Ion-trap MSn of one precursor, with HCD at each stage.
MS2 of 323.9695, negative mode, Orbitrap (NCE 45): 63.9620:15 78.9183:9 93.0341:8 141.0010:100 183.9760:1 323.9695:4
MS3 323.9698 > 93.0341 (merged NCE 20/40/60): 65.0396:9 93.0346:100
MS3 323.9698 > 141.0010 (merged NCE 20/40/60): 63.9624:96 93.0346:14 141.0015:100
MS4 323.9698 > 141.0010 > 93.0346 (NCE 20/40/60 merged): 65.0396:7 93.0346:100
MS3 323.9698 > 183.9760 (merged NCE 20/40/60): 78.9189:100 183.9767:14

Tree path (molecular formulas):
C13H11BrNO2S- -(C7H6BrN)-> C6H5O2S- -(OS)-> C6H5O-
C13H11BrNO2S- -(C6H4O2S)-> C7H7BrN-
1. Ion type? [M-H]-
2. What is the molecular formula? C13H12BrNO2S
3. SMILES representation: Cc1cc(Br)ccc1NS(=O)(=O)c1ccccc1
